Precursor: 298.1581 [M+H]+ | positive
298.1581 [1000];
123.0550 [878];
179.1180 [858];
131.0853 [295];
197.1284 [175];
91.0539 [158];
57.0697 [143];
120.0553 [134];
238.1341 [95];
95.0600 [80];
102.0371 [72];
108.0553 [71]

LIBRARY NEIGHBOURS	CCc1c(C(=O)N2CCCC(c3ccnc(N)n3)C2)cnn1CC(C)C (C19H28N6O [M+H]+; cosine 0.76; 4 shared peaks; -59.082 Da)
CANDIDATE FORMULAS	C14H23N3O2S (-0.9 ppm), C12H25FNO4P (+1.0 ppm), C12H17F2N7 (-1.8 ppm), C16H24ClNO2 (+4.3 ppm); 11 CHNOPSFCl formulas within 5 ppm
FORMULA	C14H23N3O2S
SMILES	O=C(c1cnn(CC(C)C)c1CC)N1CC[S+]([O-])CC1
INSTRUMENT	Orbitrap ID-X
COLLISION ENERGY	NCE 20/30/45/60 merged
